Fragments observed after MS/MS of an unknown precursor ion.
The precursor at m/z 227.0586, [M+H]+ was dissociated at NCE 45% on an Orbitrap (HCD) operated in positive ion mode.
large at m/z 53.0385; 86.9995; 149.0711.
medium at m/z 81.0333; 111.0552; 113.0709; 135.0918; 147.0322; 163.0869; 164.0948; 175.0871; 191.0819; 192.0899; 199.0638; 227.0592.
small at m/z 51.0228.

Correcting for [M+H]+, the parent compound comes out at 227.0586 - 1.0073 = 226.0513 Da.
Candidates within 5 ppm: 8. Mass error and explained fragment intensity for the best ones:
C5H8F2N4O4 -0.2 ppm, 63%
C10H11ClN2O2 +1.9 ppm, 100%
C6H12FN2O4P -2.4 ppm, 63%
C9H11N2O3P +2.6 ppm, 87%
C8H10N4O2S -5.0 ppm, 64%
m/z 192.0899: C10H12N2O2+ (C10H11ClN2O2); unassigned (C9H11N2O3P).
Top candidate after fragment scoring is C10H11ClN2O2 at +1.9 ppm with RDBE 6.
Proposed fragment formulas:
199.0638 C9H12ClN2O+, loss of carbon monoxide (CO)
192.0899 C10H12N2O2+, loss of a chlorine radical (Cl)
191.0819 C10H11N2O2+, loss of hydrogen chloride (ClH)
175.0871 C10H11N2O+, loss of ClHO
164.0948 C9H12N2O+, loss of CClO
163.0869 C9H11N2O+, loss of CHClO
149.0711 C8H9N2O+, loss of C2H3ClO
Fragment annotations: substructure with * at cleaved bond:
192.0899 *Cc1c(C)c(=O)n2c(=O)c(C)c(C)n12
191.0819 *Cc1c(C)c(=O)n2c(=O)c(C)c(C)n12
Molecule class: Pyrazolopyrazoles
Compound: Monochlorobimane. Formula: C10H11ClN2O2. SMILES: Cc1c(C)n2c(CCl)c(C)c(=O)n2c1=O.
